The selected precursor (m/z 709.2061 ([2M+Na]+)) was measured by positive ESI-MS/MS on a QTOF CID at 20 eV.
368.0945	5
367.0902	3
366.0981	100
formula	C15H21NO6S
